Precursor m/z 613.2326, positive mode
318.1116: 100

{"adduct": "[2M+Na]+", "formula": "C15H18FNO4", "fragments": "318.1116 C15H18FNNaO4+", "rdbe": "7", "instrument": "Bruker timsTOF Pro 2", "collision_energy": "20/40/60 eV combined", "ccs": "223.7"}
